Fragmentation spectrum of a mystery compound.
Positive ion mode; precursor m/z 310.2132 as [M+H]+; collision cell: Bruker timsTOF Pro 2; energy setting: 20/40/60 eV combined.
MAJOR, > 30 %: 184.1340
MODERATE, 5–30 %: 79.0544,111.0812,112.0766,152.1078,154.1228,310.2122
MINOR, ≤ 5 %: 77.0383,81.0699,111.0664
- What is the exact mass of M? 309.2052
- Determine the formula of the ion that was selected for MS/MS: C16H28N3O3+
- For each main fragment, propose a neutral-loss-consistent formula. 184.1340 C10H18NO2+, 154.1228 C9H16NO+, 152.1078 C9H14NO+, 112.0766 C6H10NO+, 111.0812 C7H11O+, 111.0664 C6H9NO+, 79.0544 C6H7+, 77.0383 C6H5+
- Which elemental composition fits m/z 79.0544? C6H7+
- Which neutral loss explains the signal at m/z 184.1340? C6H10N2O
- Predicted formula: C16H27N3O3
- What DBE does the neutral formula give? 5
- Detected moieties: methoxy; tertiary amine; morpholine
- Structure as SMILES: COC1CCC2OCCN(Cc3nc(CC(C)C)no3)C2C1
